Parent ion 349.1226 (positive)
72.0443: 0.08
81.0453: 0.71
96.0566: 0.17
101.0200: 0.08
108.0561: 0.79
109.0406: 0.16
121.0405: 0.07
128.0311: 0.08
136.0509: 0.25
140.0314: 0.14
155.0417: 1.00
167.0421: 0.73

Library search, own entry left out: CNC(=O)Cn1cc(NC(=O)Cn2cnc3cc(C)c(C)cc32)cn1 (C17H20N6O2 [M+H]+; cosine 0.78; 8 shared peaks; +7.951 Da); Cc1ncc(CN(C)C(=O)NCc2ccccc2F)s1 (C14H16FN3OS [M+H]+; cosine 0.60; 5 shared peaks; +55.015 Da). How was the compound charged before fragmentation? [M+H]+. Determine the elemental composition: C15H14F2N6O2. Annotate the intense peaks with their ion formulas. 167.0421 C8H5F2N2+, 155.0417 C7H5F2N2+, 136.0509 C6H6N3O+, 108.0561 C5H6N3+, 81.0453 C4H5N2+. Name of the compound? 2-{4-[2-(5,6-difluoro-1H-1,3-benzodiazol-1-yl)acetamido]-1H-pyrazol-1-yl}-N-methylacetamide. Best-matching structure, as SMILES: CNC(=O)Cn1cc(NC(=O)Cn2cnc3cc(F)c(F)cc32)cn1. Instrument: Bruker timsTOF Pro 2. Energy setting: 60 eV. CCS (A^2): 174.6.
